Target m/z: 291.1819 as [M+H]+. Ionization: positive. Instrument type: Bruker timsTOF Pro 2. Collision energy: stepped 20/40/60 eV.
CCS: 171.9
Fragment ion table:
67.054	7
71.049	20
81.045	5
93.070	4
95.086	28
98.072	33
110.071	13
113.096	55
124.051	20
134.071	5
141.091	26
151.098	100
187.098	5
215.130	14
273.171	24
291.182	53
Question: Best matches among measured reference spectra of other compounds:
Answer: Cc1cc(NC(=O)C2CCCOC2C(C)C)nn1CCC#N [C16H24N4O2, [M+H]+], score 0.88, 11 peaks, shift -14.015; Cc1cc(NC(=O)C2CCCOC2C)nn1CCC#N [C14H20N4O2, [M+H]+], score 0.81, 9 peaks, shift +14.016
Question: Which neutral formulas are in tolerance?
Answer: C8H22N10S (-1.2 ppm), C15H22N4O2 (+1.2 ppm), C13H21F3N4 (+9.6 ppm); 11 CHNOPSFCl formulas within 10 ppm
Question: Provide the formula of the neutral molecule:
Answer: C15H22N4O2
Question: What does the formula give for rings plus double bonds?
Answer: 7
Question: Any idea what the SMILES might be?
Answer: C1(C(=O)Nc2cc(C)n(CCC#N)n2)CCCOC1CC
